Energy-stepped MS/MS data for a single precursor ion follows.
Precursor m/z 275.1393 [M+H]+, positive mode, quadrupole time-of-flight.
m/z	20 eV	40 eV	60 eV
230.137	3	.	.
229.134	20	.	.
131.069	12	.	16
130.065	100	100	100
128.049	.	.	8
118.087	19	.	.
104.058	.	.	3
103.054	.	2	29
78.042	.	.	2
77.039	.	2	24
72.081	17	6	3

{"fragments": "229.134 C14H17N2O+; 130.065 C9H8N+; 118.087 C5H12NO2+; 77.039 C6H5+; 72.081 C4H10N+", "formula": "C15H18N2O3", "class": "Carboxylic acids and derivatives", "smiles": "CC(C)C(NC(=O)Cc1c[nH]c2ccccc12)C(=O)O", "name": "2-[2-(1H-indol-3-yl)acetamido]-3-methylbutanoic acid"}
